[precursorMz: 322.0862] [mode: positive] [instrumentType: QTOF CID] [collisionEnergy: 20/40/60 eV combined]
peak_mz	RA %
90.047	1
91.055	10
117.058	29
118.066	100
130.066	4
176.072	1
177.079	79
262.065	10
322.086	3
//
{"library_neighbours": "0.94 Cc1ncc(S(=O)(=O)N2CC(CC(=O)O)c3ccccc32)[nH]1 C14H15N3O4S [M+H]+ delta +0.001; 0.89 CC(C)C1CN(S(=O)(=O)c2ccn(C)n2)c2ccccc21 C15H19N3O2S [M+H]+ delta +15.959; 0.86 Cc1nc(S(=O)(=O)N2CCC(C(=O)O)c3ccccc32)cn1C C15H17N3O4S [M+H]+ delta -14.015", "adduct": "[M+H]+", "neutral_mass": "321.0783", "formula": "C14H15N3O4S", "precursor_ion": "C14H16N3O4S+", "fragments": "177.079 C10H11NO2+, 118.066 C8H8N+, 117.058 C8H7N+", "smiles": "Cn1ccc(S(=O)(=O)N2CC(CC(=O)O)c3ccccc32)n1"}
